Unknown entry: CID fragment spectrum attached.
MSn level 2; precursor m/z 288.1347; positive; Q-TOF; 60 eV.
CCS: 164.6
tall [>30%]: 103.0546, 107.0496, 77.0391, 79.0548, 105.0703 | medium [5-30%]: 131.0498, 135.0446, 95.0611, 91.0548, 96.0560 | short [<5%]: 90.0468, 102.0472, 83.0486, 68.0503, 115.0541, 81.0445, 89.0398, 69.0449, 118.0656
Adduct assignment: [M+H]+
Anyone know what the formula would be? C15H17N3O3
SMILES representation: CCn1cc(NC(=O)CCc2ccc(C(=O)O)cc2)cn1
